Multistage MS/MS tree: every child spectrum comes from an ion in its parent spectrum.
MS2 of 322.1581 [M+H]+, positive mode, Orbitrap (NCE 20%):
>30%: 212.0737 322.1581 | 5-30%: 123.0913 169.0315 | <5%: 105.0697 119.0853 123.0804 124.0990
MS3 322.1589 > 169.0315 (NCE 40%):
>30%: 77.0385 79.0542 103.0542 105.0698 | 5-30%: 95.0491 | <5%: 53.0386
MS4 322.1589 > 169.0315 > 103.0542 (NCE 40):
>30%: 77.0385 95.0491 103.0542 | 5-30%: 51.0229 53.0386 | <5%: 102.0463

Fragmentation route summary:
C16H24N3O2S+ -(C8H15N3)-> C8H9O2S+ -(H2O2S)-> C8H7+
Q: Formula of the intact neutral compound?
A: C16H23N3O2S
Q: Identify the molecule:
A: N,2,5-trimethyl-N-[(1,3,5-trimethyl-1H-pyrazol-4-yl)methyl]benzenesulfonamide
Q: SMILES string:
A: Cc1ccc(C)c(S(=O)(=O)N(C)Cc2c(C)nn(C)c2C)c1
